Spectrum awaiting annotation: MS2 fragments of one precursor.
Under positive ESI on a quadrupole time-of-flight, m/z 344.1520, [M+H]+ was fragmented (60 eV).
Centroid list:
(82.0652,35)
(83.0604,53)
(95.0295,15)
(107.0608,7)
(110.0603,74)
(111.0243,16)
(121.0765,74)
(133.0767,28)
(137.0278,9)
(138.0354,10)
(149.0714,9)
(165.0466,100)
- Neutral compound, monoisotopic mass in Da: 343.1445
- What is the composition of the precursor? C17H19FN5O2+
- Assign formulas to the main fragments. 165.0466 C8H6FN2O+; 149.0714 C8H9N2O+; 138.0354 C7H5FNO+; 121.0765 C7H9N2+; 110.0603 C6H8NO+; 107.0608 C6H7N2+; 83.0604 C4H7N2+; 82.0652 C5H8N+
- Note: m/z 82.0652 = C5H8N+
- Precursor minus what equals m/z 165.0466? C9H13N3O
- Top-ranked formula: C17H18FN5O2
- Degrees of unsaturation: 11
- Notes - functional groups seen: lactam; benzene ring; imidazole; aryl fluoride
- What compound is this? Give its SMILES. C1(c2nccn2C)C(CNc2nc3cc(F)ccc3o2)CC(=O)N1C
